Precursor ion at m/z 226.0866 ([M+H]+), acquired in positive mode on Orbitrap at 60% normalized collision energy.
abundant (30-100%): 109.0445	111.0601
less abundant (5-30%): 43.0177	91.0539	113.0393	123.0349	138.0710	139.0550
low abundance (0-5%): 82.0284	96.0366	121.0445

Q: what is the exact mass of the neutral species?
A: 225.0801
Q: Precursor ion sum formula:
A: C11H13FNO3+
Q: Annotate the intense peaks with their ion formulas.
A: 138.0710 C8H9FN+, 111.0601 C7H8F+, 109.0445 C7H6F+
Q: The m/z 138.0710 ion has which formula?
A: C8H9FN+
Q: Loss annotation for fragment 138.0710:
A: C3H4O3
Q: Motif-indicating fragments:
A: 109.0445 = fluorobenzyl, 91.0539 = benzyl/tropylium
Q: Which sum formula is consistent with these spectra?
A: C11H12FNO3
Q: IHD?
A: 6
Q: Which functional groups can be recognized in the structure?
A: carboxylic acid; amide; benzene ring; aryl fluoride
Q: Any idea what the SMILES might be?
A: CC(=O)NC(C(=O)O)c1ccc(F)c(C)c1
